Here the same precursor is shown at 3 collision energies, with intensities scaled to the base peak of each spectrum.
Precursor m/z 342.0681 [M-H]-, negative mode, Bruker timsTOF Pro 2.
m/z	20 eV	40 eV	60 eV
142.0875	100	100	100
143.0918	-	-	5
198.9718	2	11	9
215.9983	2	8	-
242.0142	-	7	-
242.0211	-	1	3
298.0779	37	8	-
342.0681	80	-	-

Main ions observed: 298.0779 C15H18Cl2NO-, 198.9718 C9H5Cl2O-, 142.0875 C7H12NO2-
MolecularFormula: C16H19Cl2NO3
SMILES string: CC1CCC(C(=O)O)CN1C(=O)CCc1ccc(Cl)c(Cl)c1
